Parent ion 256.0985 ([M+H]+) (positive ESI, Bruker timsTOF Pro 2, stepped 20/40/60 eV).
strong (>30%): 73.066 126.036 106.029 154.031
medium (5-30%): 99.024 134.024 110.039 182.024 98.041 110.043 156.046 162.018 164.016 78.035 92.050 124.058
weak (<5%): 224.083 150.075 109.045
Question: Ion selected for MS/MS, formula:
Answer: C12H15FNO4+
Question: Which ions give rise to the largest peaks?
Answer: 182.024 C8H5FNO3+, 154.031 C7H5FNO2+, 126.036 C6H5FNO+, 110.039 C6H5FN+, 73.066 C4H9O+
Question: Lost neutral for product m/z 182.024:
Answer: C4H10O
Question: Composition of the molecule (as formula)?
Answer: C12H14FNO4
Question: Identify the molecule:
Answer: 3-fluoro-4-(2-methoxybutanamido)benzoic acid
Question: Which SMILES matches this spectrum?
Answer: c1(F)cc(C(=O)O)ccc1NC(=O)C(CC)OC
